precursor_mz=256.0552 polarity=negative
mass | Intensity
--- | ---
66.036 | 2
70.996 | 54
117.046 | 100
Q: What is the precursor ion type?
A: [M-H]-
Q: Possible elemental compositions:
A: C13H11N3OS (+0.8 ppm), C11H16NO2PS (-5.7 ppm), C5H7F4N7O (-9.1 ppm); 25 CHNOPSFCl formulas within 10 ppm
Q: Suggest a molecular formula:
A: C13H11N3OS
Q: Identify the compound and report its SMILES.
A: c1(C)nc(CC(=O)Nc2ccc(C#N)cc2)cs1
Q: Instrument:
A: Bruker timsTOF Pro 2
Q: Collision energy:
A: 60 eV
Q: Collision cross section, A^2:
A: 172.8
